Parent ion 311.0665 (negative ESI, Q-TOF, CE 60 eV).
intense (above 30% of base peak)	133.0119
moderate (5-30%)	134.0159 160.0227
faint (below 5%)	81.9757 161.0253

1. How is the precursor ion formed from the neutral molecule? [M-H]-
2. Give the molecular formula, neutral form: C17H13FN2OS
3. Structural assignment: O=C(NCc1nc(-c2ccccc2)cs1)c1ccc(F)cc1
